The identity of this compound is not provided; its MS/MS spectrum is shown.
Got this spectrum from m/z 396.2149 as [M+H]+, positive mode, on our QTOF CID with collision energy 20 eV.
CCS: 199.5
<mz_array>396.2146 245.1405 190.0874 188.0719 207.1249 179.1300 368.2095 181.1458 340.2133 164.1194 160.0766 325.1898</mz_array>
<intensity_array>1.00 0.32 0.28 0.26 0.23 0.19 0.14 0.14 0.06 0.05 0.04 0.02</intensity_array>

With [M+H]+ as the ion type, we get M = 396.2149 - 1.0073 = 395.2076.
Candidate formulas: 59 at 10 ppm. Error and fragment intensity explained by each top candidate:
C15H28F3N7S -0.7 ppm, 100%
C20H25N7O2 +1.6 ppm, 100%
C19H29N3O6 +5.0 ppm, 100%
Coverage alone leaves C20H25N7O2 and C19H29N3O6 tied. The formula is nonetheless C20H25N7O2 (+1.6 ppm, RDBE 12).
The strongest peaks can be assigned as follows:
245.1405 C13H17N4O+, loss of C7H9N3O
207.1249 C10H15N4O+, loss of C10H11N3O
181.1458 C9H17N4+, loss of C11H9N3O2
179.1300 C9H15N4+, loss of C11H11N3O2
164.1194 C9H14N3+, loss of C11H12N4O2
Substructure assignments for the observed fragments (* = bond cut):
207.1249 *C(=O)N1CCC(c2n[nH]c(CC)n2)CC1
181.1458 *N1CCC(c2n[nH]c(CC)n2)CC1
179.1300 *N1CCC(c2n[nH]c(CC)n2)CC1
164.1194 *CCC(CC*)c1n[nH]c(CC)n1
The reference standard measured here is 4-(5-ethyl-1H-1,2,4-triazol-3-yl)-1-[1-(4-methoxyphenyl)-5-methyl-1H-1,2,3-triazole-4-carbonyl]piperidine, C20H25N7O2, CCc1nc(C2CCN(C(=O)c3nnn(-c4ccc(OC)cc4)c3C)CC2)n[nH]1.
